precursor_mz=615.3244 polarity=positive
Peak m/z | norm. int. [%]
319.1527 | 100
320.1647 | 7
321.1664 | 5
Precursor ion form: [2M+Na]+. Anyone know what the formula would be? C14H24N4OS. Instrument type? Bruker timsTOF Pro 2. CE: 20 eV. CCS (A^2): 239.9.
